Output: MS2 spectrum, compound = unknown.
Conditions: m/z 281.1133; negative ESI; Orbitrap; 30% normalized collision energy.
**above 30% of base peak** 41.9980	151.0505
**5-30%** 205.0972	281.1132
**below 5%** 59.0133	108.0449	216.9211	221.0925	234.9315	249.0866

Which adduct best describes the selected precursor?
[M-H]-
Neutral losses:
CH4O (methanol) to 249.0866
Proposed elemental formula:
C13H18N2O5
What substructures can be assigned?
carboxylic acid; amide; methoxy; pyridine
Give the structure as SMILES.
COCC(C)(CC(=O)O)NC(=O)c1ccc(=O)n(C)c1
